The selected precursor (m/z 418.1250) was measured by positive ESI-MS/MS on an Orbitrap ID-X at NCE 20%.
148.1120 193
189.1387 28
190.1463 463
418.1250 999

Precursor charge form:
[M+H]+
Assigned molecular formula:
C20H23N3O3S2
What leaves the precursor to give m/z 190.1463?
C8H6NO3S2
rdbe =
11
Chemical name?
1-(2,4-DIMETHYLPHENYL)-4-{[4-(3-METHYL-1,2-OXAZOL-5-YL)THIOPHEN-2-YL]SULFONYL}PIPERAZINE
Suggested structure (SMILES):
Cc1ccc(N2CCN(S(=O)(=O)c3cc(-c4cc(C)no4)cs3)CC2)c(C)c1
